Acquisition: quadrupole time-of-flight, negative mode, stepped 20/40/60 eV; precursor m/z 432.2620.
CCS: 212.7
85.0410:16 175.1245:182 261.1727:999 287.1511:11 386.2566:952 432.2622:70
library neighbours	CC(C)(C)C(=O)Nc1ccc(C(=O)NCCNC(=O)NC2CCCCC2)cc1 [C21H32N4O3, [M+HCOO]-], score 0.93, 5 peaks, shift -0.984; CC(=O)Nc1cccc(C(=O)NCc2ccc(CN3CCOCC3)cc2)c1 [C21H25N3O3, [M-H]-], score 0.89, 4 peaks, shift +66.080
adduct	[M+HCOO]-
candidate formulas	C21H33N5O2 (+1.0 ppm), C18H34FN5O3 (-2.0 ppm), C16H34ClN9 (+3.2 ppm); 20 CHNOPSFCl formulas within 10 ppm
formula	C21H33N5O2
fragments	386.2566 C21H32N5O2-, 261.1727 C14H21N4O-, 175.1245 C11H15N2-
rdbe	8
smiles	N1(c2cc(C(=O)NCCNC(=O)NC3CCCCC3)ccn2)CCCC(C)C1
